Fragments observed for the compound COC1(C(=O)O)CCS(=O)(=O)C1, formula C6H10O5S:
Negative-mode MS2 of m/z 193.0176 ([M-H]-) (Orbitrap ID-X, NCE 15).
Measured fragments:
BEGIN PEAKS
> mass_to_charge:63.962, int:221, ion:O2S-
> mass_to_charge:97.029, int:262, ion:C5H5O2-
> mass_to_charge:117.001, int:296, ion:C4H5O2S-
> mass_to_charge:149.026, int:116
> mass_to_charge:160.991, int:999, ion:C5H5O4S-
> mass_to_charge:193.017, int:410, ion:C6H9O5S-
END PEAKS
